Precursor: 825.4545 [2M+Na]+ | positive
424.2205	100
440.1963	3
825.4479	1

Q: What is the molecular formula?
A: C22H31N3O4
Q: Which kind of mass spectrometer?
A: Bruker timsTOF Pro 2
Q: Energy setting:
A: stepped 20/40/60 eV
Q: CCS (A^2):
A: 283.4
